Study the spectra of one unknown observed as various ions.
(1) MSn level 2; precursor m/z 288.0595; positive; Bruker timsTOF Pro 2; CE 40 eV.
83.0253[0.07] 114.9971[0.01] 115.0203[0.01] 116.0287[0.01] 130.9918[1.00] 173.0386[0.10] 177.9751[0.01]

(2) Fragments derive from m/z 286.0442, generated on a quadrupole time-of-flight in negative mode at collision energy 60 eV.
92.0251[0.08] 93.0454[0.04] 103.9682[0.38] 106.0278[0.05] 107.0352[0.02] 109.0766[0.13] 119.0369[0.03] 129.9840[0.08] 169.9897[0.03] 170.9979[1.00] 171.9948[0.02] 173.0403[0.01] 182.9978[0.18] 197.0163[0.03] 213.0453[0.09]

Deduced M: 287.0522 from 288.0595 as [M+H]+, 287.0515 from 286.0442 as [M-H]-.
Question: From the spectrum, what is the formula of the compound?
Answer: C9H13N5O2S2
Question: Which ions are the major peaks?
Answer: from the [M-H]- precursor, 109.0766 C6H9N2-, 93.0454 C5H5N2-
Question: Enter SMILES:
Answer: Cc1nnc(NS(=O)(=O)c2cnn(C(C)C)c2)s1
